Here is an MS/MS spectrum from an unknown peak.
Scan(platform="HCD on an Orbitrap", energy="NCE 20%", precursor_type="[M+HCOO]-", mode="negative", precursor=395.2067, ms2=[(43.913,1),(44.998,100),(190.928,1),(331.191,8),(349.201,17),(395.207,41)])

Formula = C20H30O5
Name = kamebakaurin
Smiles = C=C1C(=O)C23C(O)CC4C(C)(C)CCC(O)C4(CO)C2CCC1C3O
